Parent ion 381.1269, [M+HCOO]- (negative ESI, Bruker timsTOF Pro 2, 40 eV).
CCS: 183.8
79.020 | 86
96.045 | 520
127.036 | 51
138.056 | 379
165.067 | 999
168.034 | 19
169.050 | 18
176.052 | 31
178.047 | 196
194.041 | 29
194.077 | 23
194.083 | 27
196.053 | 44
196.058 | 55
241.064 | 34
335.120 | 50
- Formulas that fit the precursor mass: C17H18F2N2O3 (+0.4 ppm), C11H20N4O8 (+1.7 ppm), C11H20F4N2O5 (-6.4 ppm), C14H22F2N2O3S (-9.6 ppm); 63 CHNOPSFCl formulas within 10 ppm
- State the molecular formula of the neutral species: C17H18F2N2O3
- Fragmentation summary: 165.067 C8H9N2O2-, 138.056 C7H8NO2-, 96.045 C5H6NO-
- Neutral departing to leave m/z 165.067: C10H10F2O3
- Putative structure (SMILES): O=C(CN1CC(O)CC1c1ccc(F)c(F)c1)NCc1ccco1
